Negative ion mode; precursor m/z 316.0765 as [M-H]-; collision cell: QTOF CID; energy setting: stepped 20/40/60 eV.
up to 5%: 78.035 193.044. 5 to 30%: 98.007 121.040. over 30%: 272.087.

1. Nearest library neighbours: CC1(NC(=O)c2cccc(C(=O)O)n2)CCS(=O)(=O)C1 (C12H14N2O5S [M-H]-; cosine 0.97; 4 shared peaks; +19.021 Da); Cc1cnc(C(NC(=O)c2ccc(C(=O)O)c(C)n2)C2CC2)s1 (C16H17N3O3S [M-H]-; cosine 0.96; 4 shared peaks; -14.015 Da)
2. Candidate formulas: C15H15N3O3S (+1.1 ppm), C8H21ClN5O2PS (-1.4 ppm), C13H12FN7S (-6.7 ppm), C15H15F4NS (-7.4 ppm); 59 CHNOPSFCl formulas within 10 ppm
3. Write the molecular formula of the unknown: C15H15N3O3S
4. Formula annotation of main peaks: 272.087 C14H14N3OS-, 121.040 C6H5N2O-, 98.007 C4H4NS-
5. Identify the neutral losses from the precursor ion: CO2 (carbon dioxide) to 272.087
6. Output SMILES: O=C(O)c1cccc(C(=O)NC(c2ncc(C)s2)C2CC2)n1
